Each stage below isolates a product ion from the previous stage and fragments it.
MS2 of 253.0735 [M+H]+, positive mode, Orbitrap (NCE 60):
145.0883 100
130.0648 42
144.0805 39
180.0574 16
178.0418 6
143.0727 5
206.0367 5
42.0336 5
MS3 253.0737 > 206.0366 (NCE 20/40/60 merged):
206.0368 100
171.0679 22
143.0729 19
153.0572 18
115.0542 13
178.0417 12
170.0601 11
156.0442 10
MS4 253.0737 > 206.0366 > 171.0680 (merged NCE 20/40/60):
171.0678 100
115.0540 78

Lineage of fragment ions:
C12H14ClN2O2+ -(CH5NO)-> C11H9ClNO+ -(Cl)-> C11H9NO+
- what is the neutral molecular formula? C12H13ClN2O2
- What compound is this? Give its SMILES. O=C1Nc2ccc(Cl)cc2C2(CCNCC2)O1
